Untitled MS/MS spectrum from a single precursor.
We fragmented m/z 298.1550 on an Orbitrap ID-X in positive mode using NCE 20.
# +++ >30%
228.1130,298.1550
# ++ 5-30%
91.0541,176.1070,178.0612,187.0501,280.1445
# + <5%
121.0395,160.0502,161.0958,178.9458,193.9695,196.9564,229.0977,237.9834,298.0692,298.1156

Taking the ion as [M+H]+, the neutral mass is 298.1550 - 1.0073 = 297.1477 Da.
Exam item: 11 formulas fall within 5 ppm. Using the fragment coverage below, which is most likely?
C17H19N3O2 0.0 ppm, 90%
C8H21FN7O2P -0.4 ppm, 74%
C9H21ClFN7O -1.0 ppm, 80%
C9H23N5O4S +2.2 ppm, 64%
C12H20ClN7 +2.9 ppm, 49%
Final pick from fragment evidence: C17H19N3O2, at 0.0 ppm, RDBE 10.
Assign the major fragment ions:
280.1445 C17H18N3O+, loss of water (H2O)
228.1130 C13H14N3O+, loss of C4H6O
187.0501 C10H7N2O2+, loss of C7H13N
178.0612 C8H8N3O2+, loss of C9H12
160.0502 C8H6N3O+, loss of C9H14O
91.0541 C7H7+, loss of C10H13N3O2; benzyl/tropylium
Bond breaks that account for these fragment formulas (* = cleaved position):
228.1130 *Nc1cc(C(=O)NCc2ccccc2)ccn1
178.0612 *CNC(=O)c1ccnc(NC(*)=O)c1
91.0541 *Cc1ccccc1
The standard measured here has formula C17H19N3O2 and structure CC(C)C(=O)Nc1cc(C(=O)NCc2ccccc2)ccn1.
